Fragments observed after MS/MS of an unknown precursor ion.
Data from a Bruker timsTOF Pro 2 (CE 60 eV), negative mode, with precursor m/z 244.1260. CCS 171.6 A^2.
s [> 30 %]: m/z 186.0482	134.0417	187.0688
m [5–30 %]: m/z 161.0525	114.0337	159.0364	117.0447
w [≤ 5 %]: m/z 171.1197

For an [M-H]- ion, the uncharged species has mass 244.1260 + 1.0073 = 245.1333 Da.
Tolerance 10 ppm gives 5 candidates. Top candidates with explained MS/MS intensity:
C14H16FN3 +1.8 ppm, 92%
C11H17F2N3O -2.8 ppm, 12%
C13H21ClFN -5.6 ppm, 58%
C8H18F3N3O2 -7.5 ppm, 0%
C9H19N5OS +9.2 ppm, 50%
Looks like C14H16FN3 is the answer: fragments fit, +1.8 ppm, RDBE 8.
The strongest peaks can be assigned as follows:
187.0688 C11H8FN2-, loss of C3H7N
186.0482 C10H5FN3-, loss of C4H10
161.0525 C9H6FN2-, loss of C5H9N
159.0364 C9H4FN2-, loss of C5H11N
117.0447 C7H5N2-, loss of C7H10FN
Substructure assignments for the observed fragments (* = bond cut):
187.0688 *CC(*)c1nc(-c2cccc(F)c2)c[nH]1
186.0482 *NC(*)c1nc(-c2cccc(F)c2)c[nH]1
161.0525 *c1nc(-c2cccc(F)c2)c[nH]1
159.0364 *c1nc(-c2cccc(F)c2)c[nH]1
In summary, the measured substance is Fc1cccc(-c2c[nH]c(C3CCCCN3)n2)c1, of composition C14H16FN3.
